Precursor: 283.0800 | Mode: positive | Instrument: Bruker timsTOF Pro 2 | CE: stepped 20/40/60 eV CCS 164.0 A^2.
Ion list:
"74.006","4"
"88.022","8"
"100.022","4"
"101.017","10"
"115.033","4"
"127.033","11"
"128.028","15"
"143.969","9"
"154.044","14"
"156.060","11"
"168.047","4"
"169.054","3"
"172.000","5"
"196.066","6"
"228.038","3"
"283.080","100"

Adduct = [M+H]+
Neutral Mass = 282.0721
Precursor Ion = C10H15N6S2+
Fragments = 169.054 C6H9N4S+; 168.047 C6H8N4S+; 156.060 C6H10N3S+; 154.044 C6H8N3S+; 128.028 C4H6N3S+; 127.033 C5H7N2S+; 115.033 C4H7N2S+; 101.017 C3H5N2S+
Formula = C10H14N6S2
Rdbe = 7
Groups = aniline nitrogen, piperazine
Smiles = CCc1nsc(N2CCN(c3ncns3)CC2)n1
Name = 1-(3-ethyl-1,2,4-thiadiazol-5-yl)-4-(1,2,4-thiadiazol-5-yl)piperazine
